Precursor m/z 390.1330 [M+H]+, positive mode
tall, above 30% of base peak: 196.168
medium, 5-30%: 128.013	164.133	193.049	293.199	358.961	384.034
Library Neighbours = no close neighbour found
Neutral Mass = 389.1255
Formula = C18H20ClN5O3
Fragments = 196.168 C10H20N4+
Groups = nitrile, urea, benzene ring, morpholine, pyrazole, aryl chloride
Smiles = CCOCC1CN(C(=O)Nc2ccn(-c3ccc(Cl)cc3C#N)n2)CCO1
Instrument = Bruker timsTOF Pro 2
Collision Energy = 20 eV
Ccs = 276.9
